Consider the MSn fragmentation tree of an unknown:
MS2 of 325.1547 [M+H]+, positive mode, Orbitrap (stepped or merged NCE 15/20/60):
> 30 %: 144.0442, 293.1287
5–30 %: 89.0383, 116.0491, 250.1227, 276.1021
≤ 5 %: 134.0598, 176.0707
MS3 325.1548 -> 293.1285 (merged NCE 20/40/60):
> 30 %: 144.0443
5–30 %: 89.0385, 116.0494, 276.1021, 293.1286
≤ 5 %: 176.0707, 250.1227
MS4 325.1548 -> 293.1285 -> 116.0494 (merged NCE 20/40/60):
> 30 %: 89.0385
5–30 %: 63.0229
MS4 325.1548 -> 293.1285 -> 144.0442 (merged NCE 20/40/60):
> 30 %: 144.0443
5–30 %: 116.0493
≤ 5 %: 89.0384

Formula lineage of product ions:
C19H21N2O3+ -(CH4O)-> C18H17N2O2+ -(C10H11NO2)-> C8H6N+
C19H21N2O3+ -(CH4O)-> C18H17N2O2+ -(C9H11NO)-> C9H6NO+
Q: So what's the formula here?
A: C19H20N2O3
Q: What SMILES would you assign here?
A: COc1cccc(C(CNC(=O)c2cc3ccccc3[nH]2)OC)c1
